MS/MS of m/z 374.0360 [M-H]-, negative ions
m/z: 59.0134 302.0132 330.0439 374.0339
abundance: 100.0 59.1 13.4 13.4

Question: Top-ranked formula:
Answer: C19H15Cl2NO3
Question: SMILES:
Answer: O=C(O)CCCc1nc(-c2ccc(Cl)c(Cl)c2)c(-c2ccccc2)o1
Question: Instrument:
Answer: Orbitrap ID-X
Question: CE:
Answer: 30% (normalized)
